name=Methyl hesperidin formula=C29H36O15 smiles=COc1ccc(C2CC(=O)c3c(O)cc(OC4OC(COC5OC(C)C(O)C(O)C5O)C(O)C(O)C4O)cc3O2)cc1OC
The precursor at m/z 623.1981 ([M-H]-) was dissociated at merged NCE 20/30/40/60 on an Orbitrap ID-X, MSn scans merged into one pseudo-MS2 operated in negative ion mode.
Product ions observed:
>30%: [164.0113 [C8H4O4-],315.0873 [C17H15O6-]]
5-30%: [108.0218 [C6H4O2-],136.0166 [C7H4O3-],151.0034 [C7H3O4-],152.0115 [C7H4O4-],285.0401 [C15H9O6-]]
<5%: [65.0032 [C4HO-]]
